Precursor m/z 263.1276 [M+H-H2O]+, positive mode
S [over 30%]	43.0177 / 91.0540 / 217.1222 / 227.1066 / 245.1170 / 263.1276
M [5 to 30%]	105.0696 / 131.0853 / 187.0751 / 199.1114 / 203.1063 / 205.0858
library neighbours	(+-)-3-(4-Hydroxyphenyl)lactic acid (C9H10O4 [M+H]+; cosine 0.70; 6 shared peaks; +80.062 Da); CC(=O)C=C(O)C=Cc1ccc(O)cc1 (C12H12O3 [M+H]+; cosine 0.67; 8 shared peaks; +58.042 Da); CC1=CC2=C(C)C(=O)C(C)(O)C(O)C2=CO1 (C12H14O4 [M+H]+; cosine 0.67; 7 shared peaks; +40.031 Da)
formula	C15H20O5
fragments	245.1170 C15H17O3+, 227.1066 C15H15O2+, 217.1222 C14H17O2+, 203.1063 C13H15O2+, 43.0177 C2H3O+
neutral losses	H2O (water) to 245.1170, H4O2 (two waters) to 227.1066, CH2O2 (formic acid (or H2O + CO)) to 217.1222
class	Lipids and lipid-like molecules > Prenol lipids
smiles	C=C1C(=O)OC2OC3(C)CCC4C(C)CCC1C24OO3
name	Artemisitene
instrument	Orbitrap ID-X, MSn scans merged into one pseudo-MS2
collision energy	NCE 15/20/40/60 merged
